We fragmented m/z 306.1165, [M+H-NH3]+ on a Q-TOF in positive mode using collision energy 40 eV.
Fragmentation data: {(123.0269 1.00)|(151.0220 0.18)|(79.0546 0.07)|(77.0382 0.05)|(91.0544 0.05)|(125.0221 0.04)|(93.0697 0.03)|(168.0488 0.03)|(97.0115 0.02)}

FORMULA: C16H22N2O3S
SMILES: NC(=O)CC(NC(=O)c1sccc1C1CC1)C1CCOCC1
